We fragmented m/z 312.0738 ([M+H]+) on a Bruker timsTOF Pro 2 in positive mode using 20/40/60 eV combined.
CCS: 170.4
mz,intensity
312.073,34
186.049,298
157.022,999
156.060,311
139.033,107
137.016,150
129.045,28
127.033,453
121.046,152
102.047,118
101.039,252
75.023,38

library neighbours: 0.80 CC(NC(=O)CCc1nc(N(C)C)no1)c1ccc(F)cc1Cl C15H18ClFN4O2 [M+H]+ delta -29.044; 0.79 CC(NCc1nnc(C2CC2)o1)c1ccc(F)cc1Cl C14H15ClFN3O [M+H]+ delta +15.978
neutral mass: 311.0659
candidate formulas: C14H15ClFN3S (+1.9 ppm), C9H15FN3O6P (-5.6 ppm), C9H10ClN9O2 (+6.2 ppm), C19H9N3O2 (-9.5 ppm); 59 CHNOPSFCl formulas within 10 ppm
formula: C14H15ClFN3S
smiles: CC(NCc1nnc(C2CC2)s1)c1c(F)cccc1Cl
